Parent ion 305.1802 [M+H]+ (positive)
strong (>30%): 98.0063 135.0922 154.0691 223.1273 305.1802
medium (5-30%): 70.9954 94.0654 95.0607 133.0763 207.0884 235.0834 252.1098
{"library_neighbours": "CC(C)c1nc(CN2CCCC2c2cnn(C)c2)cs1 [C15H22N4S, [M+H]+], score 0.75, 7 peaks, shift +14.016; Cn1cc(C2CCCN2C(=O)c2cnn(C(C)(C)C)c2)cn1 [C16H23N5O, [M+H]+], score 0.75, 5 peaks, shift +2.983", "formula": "C16H24N4S", "fragments": "223.1273 C12H19N2S+; 154.0691 C8H12NS+; 135.0922 C8H11N2+; 133.0763 C8H9N2+; 98.0063 C4H4NS+; 95.0607 C5H7N2+; 94.0654 C6H8N+", "name": "2-tert-butyl-4-{[2-(1-methyl-1H-pyrazol-4-yl)pyrrolidin-1-yl]methyl}-1,3-thiazole", "smiles": "Cn1cc(C2CCCN2Cc2csc(C(C)(C)C)n2)cn1", "instrument": "Bruker timsTOF Pro 2", "collision_energy": "stepped 20/40/60 eV", "ccs": "173.7"}
